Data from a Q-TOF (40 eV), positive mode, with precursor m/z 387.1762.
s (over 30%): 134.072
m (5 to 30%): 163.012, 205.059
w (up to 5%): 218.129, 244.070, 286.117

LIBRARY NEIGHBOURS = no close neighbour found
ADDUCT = [M+H]+
CANDIDATE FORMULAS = C19H23FN6S (+0.1 ppm), C15H28F2N2O5S (+0.6 ppm), C18H33ClF2S2 (+2.3 ppm), C16H21F3N6O2 (+2.9 ppm), C24H22F4 (+8.2 ppm); 100 CHNOPSFCl formulas within 10 ppm
FORMULA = C16H21F3N6O2
FRAGMENTS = 205.059 C8H8F3N2O+; 163.012 C5H2F3N2O+
SMILES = COCc1nc2n(n1)CC(NC(=O)c1cnn(C(C)C)c1C(F)(F)F)CC2
